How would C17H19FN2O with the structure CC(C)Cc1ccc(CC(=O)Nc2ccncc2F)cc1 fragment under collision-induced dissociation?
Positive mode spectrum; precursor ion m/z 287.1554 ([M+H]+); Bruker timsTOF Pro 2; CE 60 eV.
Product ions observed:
strong: 113.0517
medium: 96.0255, 105.0708
weak: 93.0457, 86.0412, 91.0554
CCS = 175.2
